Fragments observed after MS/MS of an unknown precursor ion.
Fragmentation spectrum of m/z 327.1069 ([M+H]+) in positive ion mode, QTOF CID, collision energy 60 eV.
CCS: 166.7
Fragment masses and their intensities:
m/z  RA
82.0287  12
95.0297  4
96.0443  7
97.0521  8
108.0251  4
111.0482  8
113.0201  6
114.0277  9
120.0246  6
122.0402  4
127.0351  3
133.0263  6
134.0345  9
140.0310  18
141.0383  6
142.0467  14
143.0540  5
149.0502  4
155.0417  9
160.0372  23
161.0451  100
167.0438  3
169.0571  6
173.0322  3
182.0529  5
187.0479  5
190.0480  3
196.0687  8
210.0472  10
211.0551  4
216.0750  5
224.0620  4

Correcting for [M+H]+, the parent compound comes out at 327.1069 - 1.0073 = 326.0996 Da.
Exam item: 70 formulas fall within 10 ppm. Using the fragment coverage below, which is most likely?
C14H13F3N4O2 +1.7 ppm, 98%
C14H16F2N4OS -5.1 ppm, 98%
C17H12F2N4O +5.2 ppm, 97%
Candidate C14H13F3N4O2 preferred (+1.7 ppm, RDBE 9); candidates such as C14H16F2N4OS achieve the same coverage only with more heteroatom kinds.
MS2 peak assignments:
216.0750 C9H9F3N3+, loss of C5H5NO2
210.0472 C9H6F2N3O+, loss of C5H8FNO
182.0529 C8H6F2N3+, loss of C6H8FNO2
96.0443 C5H6NO+, loss of C9H8F3N3O
82.0287 C4H4NO+, loss of C10H10F3N3O
Parts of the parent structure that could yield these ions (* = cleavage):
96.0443 *Cc1cc(C)on1
82.0287 *c1cc(C)on1
It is 1,6-dimethyl-2-[(5-methyl-1,2-oxazol-3-yl)methyl]-4-(trifluoromethyl)-1H,2H,3H-pyrazolo[3,4-b]pyridin-3-one, C14H13F3N4O2; SMILES string Cc1cc(C(F)(F)F)c2c(=O)n(Cc3cc(C)on3)n(C)c2n1.
